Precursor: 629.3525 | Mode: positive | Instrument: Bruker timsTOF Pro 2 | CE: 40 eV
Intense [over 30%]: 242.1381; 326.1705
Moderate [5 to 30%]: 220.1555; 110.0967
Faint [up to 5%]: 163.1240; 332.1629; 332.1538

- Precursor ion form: [2M+Na]+
- Formula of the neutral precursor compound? C14H21N7O
- Structural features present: secondary amine
- Propose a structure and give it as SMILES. Cc1nc(C2(NCc3nnnn3C3CC3)CCCCC2)no1
